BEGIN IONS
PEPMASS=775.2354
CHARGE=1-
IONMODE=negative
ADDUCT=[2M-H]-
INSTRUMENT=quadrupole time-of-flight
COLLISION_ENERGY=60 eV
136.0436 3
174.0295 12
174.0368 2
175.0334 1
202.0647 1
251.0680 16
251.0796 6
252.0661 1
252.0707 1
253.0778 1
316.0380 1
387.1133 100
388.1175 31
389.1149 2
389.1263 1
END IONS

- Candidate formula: C18H20N4O4S
- Identify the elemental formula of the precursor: C36H39N8O8S2-
- What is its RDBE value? 11
- Structure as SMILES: c1cc(NC(=O)c2cccc(S(=O)(=O)N(CC)CC)c2)cc2[nH]c(=O)[nH]c12
- Name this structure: 3-(diethylsulfamoyl)-N-(2-oxo-2,3-dihydro-1H-1,3-benzodiazol-5-yl)benzamide
